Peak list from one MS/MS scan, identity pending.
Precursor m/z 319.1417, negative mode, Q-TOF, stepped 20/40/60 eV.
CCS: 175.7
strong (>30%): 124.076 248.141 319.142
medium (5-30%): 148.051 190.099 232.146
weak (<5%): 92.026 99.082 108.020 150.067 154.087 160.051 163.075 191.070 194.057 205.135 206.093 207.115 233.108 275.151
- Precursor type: [M-H]-
- Chemical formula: C15H20N4O4
- Connectivity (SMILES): CC(C)(C)c1cc(C(=O)Nc2cnn(C(C)(C)C(=O)O)c2)no1
